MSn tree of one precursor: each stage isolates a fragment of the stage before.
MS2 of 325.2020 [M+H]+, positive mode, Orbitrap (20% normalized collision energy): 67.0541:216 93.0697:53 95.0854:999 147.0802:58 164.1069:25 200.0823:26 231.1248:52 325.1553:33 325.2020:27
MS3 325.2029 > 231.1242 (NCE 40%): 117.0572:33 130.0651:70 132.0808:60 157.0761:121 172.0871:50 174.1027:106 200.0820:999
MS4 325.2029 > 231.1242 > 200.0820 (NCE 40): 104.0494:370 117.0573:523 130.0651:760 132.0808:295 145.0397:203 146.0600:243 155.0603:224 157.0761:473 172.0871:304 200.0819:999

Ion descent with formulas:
C19H25N4O+ -(C7H10)-> C12H15N4O+ -(CH5N)-> C11H10N3O+
formula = C19H24N4O
smiles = Cc1cn(-c2ccccc2)nc1NC(=O)N(C)C(C1CC1)C1CC1
